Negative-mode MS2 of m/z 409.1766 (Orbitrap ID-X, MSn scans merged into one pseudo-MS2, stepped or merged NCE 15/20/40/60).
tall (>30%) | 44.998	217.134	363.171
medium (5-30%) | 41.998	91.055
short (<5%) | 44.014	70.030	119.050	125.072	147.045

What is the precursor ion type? [M+HCOO]-
Q: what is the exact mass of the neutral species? 364.1787
Which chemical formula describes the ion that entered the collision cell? C23H25N2O5-
Label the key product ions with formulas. 363.171 C22H23N2O3-, 217.134 C13H17N2O-, 91.055 C7H7-, 70.030 C3H4NO-, 41.998 CNO-
What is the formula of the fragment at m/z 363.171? C22H23N2O3-
Identify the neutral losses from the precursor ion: CH2O2 (formic acid from the adduct) to 363.171
Diagnostic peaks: 41.998 = cyanate
Neutral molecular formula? C22H24N2O3
Sum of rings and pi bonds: 12
Can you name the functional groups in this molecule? amide, benzene ring, piperidine
Inferred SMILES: Cc1ccccc1C(=O)NC1CCN(C(=O)C2COc3ccccc32)CC1
